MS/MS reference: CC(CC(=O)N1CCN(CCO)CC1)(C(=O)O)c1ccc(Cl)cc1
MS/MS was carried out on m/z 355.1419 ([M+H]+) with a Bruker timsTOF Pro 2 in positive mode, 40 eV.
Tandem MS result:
HIGH, > 30 %: 131.1183 [C6H15N2O+]	155.0262 [C8H8ClO+]	157.0978 [C7H13N2O2+]
MID, 5–30 %: 84.0687 [C4H8N2+]	88.0762 [C4H10NO+]	112.0635 [C5H8N2O+]	113.0713 [C5H9N2O+]	113.1081 [C6H13N2+]	115.0545 [C9H7+]	115.0872 [C5H11N2O+]	128.0951 [C6H12N2O+]	129.1025 [C6H13N2O+]	151.0313 [C9H8Cl+]	179.0261 [C10H8ClO+]
LOW, ≤ 5 %: 70.0663 [C4H8N+]	84.0814 [C5H10N+]	99.0919 [C5H11N2+]	266.0941 [C14H17ClNO2+]
Ion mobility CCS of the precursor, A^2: 184.3
